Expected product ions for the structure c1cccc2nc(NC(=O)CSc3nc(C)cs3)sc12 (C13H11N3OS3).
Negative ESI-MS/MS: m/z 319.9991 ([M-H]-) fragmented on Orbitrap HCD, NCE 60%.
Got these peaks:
WEAK (<5%):
68.025, 122.007, 165.979, 246.017
MEDIUM (5-30%):
98.007 [C4H4NS-], 174.013
STRONG (>30%):
57.975 [CNS-], 129.979 [C4H4NS2-], 149.018 [C7H5N2S-]
